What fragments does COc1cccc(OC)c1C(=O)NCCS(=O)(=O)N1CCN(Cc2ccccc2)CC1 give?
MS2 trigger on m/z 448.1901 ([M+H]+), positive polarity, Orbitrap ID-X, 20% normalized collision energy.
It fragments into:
strong (>30%): 165.0546
medium (5-30%): 448.1918 272.0595 177.1387
